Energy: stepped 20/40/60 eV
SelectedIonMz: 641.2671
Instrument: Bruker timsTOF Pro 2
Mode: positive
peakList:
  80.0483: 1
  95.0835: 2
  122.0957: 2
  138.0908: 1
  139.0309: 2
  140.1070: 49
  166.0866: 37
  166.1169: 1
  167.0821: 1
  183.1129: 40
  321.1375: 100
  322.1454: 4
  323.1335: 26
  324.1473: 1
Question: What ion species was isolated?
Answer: [2M+H]+
Question: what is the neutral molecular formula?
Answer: C17H21ClN2O2
Question: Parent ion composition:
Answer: C34H43Cl2N4O4+
Question: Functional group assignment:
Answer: urea, benzene ring, pyrrolidine, aryl chloride
Question: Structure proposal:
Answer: CC(NC(=O)N1CC2C3CCC(O3)C2C1)c1cccc(Cl)c1
